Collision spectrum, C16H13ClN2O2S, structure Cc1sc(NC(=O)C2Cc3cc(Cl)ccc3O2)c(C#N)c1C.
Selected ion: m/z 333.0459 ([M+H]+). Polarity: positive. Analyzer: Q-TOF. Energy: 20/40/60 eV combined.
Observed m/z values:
strong (>30%): 125.0158 [C7H6Cl+] 153.0109 [C8H6ClO+] 153.0488 [C7H9N2S+]
medium (5-30%): 89.0389 [C7H5+] 119.0611 120.0684 137.0161 [C6H5N2S+] 151.0329 [C7H7N2S+] 163.0329 [C8H7N2S+] 181.0061
Ion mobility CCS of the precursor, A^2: 177.4
